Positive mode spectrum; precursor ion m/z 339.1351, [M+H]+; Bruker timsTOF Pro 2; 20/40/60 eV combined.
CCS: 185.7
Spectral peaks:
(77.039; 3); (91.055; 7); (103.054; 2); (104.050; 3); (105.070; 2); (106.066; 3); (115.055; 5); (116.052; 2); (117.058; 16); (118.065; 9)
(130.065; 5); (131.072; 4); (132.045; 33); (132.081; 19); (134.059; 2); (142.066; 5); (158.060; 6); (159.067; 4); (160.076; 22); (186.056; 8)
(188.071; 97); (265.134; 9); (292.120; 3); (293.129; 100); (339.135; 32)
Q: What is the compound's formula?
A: C19H18N2O4
Q: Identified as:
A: 2-[3-(1-methyl-2-oxo-1,2,3,4-tetrahydroquinoline-6-amido)phenyl]acetic acid
Q: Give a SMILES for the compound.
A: CN1C(=O)CCc2cc(C(=O)Nc3cccc(CC(=O)O)c3)ccc21
